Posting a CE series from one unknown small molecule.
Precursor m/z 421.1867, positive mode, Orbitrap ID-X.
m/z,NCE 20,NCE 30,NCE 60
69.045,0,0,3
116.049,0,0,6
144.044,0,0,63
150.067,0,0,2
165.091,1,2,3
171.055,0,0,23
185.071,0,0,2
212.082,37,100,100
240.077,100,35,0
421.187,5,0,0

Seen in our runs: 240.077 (C13H10N3O2+) tops the low-energy scan, 212.082 (C12H10N3O+) tops the high-energy scan.
Adduct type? [M+H]+
MS2 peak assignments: 240.077 C13H10N3O2+, 212.082 C12H10N3O+, 171.055 C10H7N2O+, 144.044 C9H6NO+
State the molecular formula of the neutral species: C23H24N4O4
Putative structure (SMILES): COc1ccc(CCNC(=O)Cn2c(-c3nnc(C)o3)cc3ccccc32)cc1OC
